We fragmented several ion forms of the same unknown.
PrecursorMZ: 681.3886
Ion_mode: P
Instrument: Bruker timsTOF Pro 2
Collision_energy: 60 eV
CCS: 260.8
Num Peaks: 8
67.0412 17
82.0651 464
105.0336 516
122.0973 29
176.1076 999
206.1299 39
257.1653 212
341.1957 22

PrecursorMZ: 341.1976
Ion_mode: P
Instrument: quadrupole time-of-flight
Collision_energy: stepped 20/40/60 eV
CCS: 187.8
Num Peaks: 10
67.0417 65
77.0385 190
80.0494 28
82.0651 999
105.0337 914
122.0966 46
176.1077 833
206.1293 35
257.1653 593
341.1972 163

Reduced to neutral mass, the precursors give 340.1907 from 681.3886 as [2M+H]+; 340.1903 from 341.1976 as [M+H]+.
Formula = C19H24N4O2
Fragments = from the [M+H]+ precursor, 257.1653 C16H21N2O+, 176.1077 C11H14NO+, 105.0337 C7H5O+, 82.0651 C5H8N+, 77.0385 C6H5+
Name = N-methyl-N-{8-[(5-methyl-1,3,4-oxadiazol-2-yl)methyl]-8-azabicyclo[3.2.1]octan-3-yl}benzamide
Smiles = Cc1nnc(CN2C3CCC2CC(N(C)C(=O)c2ccccc2)C3)o1
